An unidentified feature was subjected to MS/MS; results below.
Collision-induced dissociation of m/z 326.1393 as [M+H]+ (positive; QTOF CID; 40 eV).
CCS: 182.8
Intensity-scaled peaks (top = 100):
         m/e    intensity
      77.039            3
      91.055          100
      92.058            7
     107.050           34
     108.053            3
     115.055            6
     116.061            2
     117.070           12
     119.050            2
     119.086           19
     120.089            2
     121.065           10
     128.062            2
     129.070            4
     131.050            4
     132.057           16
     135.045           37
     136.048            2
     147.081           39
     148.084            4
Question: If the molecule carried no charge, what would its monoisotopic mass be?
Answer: 325.1314
Question: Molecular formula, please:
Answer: C19H19NO4
Question: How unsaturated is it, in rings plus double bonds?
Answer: 11
Question: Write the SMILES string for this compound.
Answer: COc1ccccc1C1(C(=O)NCc2ccc(C(=O)O)cc2)CC1
